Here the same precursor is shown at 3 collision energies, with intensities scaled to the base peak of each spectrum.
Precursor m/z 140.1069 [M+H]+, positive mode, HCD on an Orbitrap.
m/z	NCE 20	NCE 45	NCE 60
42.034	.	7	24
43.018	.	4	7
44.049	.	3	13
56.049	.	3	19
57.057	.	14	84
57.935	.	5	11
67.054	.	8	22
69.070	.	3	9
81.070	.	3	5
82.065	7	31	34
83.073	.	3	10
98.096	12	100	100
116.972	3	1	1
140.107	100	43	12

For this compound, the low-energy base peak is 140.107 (C8H14NO+) and the high-energy base peak is 98.096 (C6H12N+).
{"formula": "C8H13NO", "smiles": "N1(C)C2CCC1CC(=O)C2", "name": "(1R,5S)-8-methyl-8-azabicyclo[3.2.1]octan-3-one"}
